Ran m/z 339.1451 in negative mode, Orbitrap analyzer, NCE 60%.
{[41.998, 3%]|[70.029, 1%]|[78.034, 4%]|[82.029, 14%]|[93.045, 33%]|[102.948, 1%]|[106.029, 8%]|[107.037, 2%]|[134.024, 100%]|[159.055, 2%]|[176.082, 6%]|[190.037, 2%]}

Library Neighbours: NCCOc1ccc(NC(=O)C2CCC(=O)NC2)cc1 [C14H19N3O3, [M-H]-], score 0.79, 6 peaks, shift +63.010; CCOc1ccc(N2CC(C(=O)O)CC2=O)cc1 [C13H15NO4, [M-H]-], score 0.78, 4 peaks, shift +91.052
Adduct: [M-H]-
Candidate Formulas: C13H20F4N4O2 (+0.4 ppm), C14H24F3N2O2P (-1.1 ppm), C10H24N6O5S (-1.5 ppm), C18H20N4O3 (-3.4 ppm), C16H19F3N4O (+3.8 ppm); 26 CHNOPSFCl formulas within 5 ppm
Formula: C18H20N4O3
Fragments: 134.024 C7H4NO2-; 93.045 C5H5N2-; 82.029 C4H4NO-
Rdbe: 11
Smiles: c1cc(NC(=O)N2CCN(c3cccnc3)C(=O)C2)ccc1OCC
